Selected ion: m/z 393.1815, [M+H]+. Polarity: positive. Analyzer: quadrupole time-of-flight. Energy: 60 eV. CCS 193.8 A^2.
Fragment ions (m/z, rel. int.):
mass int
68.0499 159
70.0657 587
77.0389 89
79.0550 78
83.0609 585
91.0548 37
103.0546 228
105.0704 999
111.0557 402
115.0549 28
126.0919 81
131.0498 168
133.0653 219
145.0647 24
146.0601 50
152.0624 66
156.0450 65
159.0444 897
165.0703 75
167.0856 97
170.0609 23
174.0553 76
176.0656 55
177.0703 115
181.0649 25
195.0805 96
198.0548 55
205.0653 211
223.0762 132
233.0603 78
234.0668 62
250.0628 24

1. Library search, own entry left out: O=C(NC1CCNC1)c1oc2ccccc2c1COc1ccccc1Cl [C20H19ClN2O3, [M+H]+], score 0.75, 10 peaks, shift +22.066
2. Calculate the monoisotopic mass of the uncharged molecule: 392.1736
3. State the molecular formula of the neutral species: C23H24N2O4
4. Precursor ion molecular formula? C23H25N2O4+
5. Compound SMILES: CCC(=O)N1CCC(NC(=O)c2oc3ccccc3c2COc2ccccc2)C1
